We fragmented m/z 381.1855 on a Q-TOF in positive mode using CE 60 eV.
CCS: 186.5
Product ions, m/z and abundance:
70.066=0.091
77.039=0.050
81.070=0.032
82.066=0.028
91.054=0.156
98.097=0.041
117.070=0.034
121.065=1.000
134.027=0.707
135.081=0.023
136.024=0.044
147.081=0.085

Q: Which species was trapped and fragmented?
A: [M+H]+
Q: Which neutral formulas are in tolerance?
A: C12H25F5N6S (+0.2 ppm), C19H28N2O4S (+3.3 ppm), C15H28N2O9 (-3.3 ppm), C16H24N6O5 (-6.8 ppm); 80 CHNOPSFCl formulas within 10 ppm
Q: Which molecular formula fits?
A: C19H28N2O4S
Q: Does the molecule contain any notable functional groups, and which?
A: amide, methoxy, sulfonamide, benzene ring
Q: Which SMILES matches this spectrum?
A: C(CC(=O)N1CCCCCC1c1ccc(OC)cc1)N1CCCS1(=O)=O
